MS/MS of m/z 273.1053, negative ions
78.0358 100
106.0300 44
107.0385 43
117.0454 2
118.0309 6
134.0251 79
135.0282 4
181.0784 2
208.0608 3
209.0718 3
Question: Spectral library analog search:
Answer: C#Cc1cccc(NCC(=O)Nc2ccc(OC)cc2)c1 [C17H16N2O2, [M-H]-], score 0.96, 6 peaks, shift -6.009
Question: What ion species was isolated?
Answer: [M-H]-
Question: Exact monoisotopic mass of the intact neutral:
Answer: 274.1118
Question: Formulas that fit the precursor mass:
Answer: C9H21Cl2FN4 (-0.6 ppm), C15H15FN2O2 (+3.0 ppm), C7H19FN4O4S (+5.4 ppm), C10H16ClFN6 (+6.1 ppm); 24 CHNOPSFCl formulas within 10 ppm
Question: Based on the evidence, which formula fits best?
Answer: C15H15FN2O2
Question: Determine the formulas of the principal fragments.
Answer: 209.0718 C13H9N2O-; 134.0251 C7H4NO2-; 106.0300 C6H4NO-
Question: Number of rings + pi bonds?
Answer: 9
Question: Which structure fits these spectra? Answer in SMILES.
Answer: COc1ccc(NC(=O)CNc2ccccc2F)cc1
Question: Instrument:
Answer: Bruker timsTOF Pro 2
Question: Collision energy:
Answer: 60 eV
Question: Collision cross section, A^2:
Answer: 167.2
